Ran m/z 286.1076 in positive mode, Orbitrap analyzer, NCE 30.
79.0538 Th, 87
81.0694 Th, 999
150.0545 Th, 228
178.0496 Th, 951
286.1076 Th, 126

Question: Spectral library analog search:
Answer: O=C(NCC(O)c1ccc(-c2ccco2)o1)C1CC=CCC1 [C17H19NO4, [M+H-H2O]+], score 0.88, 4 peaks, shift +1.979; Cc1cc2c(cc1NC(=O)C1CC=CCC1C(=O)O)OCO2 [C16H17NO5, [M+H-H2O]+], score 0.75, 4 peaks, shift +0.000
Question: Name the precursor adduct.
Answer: [M+H-H2O]+
Question: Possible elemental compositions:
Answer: C16H17NO5 (+0.7 ppm), C9H17N7O3S (-1.6 ppm), C9H23ClN3O4P (-1.9 ppm), C9H14F5N5O (-3.2 ppm), C9H20ClF2N5S (+4.2 ppm); 18 CHNOPSFCl formulas within 5 ppm
Question: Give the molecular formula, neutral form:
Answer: C16H17NO5
Question: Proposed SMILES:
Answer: COC(=O)c1ccc(NC(=O)C2CC=CCC2C(=O)O)cc1
